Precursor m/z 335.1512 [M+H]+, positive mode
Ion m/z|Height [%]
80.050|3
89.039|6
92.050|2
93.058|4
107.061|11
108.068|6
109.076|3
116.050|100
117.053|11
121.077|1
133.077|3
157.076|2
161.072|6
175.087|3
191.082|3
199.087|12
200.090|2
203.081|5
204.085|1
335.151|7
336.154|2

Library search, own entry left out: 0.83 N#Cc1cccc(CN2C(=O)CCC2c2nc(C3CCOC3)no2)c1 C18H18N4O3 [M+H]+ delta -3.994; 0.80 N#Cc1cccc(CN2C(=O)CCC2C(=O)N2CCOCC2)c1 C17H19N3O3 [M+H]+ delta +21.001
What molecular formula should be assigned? C19H18N4O2
Annotation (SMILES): N#Cc1cccc(CN2C(=O)CCC2C(=O)NCc2ccncc2)c1
Which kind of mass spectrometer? Bruker timsTOF Pro 2
Which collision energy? 40 eV
CCS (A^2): 177.2
